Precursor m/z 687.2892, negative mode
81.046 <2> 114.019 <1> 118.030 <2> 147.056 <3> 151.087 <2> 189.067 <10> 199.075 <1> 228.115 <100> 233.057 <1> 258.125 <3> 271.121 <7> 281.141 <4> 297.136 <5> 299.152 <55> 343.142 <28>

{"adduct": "[2M-H]-", "formula": "C17H20N4O4", "fragments": "299.152 C16H19N4O2-, 297.136 C16H17N4O2-, 271.121 C14H15N4O2-, 228.115 C13H14N3O-, 189.067 C10H9N2O2-", "groups": "carboxylic acid, amide, benzene ring, pyrazole", "smiles": "CCn1nc(C)cc1C(=O)Nc1ccc(C(=O)NC(C)C(=O)O)cc1", "instrument": "Bruker timsTOF Pro 2", "collision_energy": "60 eV", "ccs": "268.1"}
